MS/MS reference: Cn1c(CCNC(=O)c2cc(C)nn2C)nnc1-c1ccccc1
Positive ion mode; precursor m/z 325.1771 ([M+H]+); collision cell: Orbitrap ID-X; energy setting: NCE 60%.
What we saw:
186.1026 Th / 1.00 C11H12N3+, 123.0553 Th / 0.25 C6H7N2O+, 68.0494 Th / 0.21, 118.0651 Th / 0.14, 104.0494 Th / 0.07, 172.0871 Th / 0.05 C10H10N3+
131.0603 Th / 0.04, 54.0338 Th / 0.03 C3H4N+, 56.0494 Th / 0.02 C3H6N+
